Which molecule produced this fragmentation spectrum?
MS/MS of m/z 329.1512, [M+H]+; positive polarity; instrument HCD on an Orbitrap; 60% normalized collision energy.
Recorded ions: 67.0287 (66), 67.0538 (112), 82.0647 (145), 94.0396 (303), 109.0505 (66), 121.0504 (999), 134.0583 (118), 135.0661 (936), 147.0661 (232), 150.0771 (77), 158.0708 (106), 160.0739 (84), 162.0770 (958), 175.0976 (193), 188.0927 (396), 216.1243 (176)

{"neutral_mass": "328.1448", "precursor_ion": "C16H18FN6O+", "fragments": "162.0770 C7H8N5+, 135.0661 C6H7N4+, 121.0504 C5H5N4+", "formula": "C16H17FN6O", "rdbe": "11", "groups": "aniline nitrogen; pyridine; pyrrolidine; aryl fluoride", "smiles": "Cc1nnc2c(N3CCC(COc4ccc(F)cn4)C3)nccn12"}
